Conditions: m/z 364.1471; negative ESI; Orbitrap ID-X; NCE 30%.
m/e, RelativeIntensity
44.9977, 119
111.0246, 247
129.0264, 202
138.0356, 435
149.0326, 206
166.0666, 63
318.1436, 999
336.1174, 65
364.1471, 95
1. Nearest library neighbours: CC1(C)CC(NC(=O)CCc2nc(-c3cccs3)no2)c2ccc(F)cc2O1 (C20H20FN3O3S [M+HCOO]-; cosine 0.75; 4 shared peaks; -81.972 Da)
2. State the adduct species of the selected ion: [M-H]-
3. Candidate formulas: C21H20FN3O2 (+1.2 ppm), C19H25FNO3P (-3.4 ppm), C12H26ClF2N3O5 (+4.0 ppm), C13H19N9O4 (-4.4 ppm); 36 CHNOPSFCl formulas within 5 ppm
4. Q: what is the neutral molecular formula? C21H20FN3O2
5. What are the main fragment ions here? 336.1174 C19H15FN3O2-, 318.1436 C20H17FN3-
6. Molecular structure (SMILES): Cc1nn(CC(=O)NC2CCOc3ccc(F)cc32)cc1-c1ccccc1
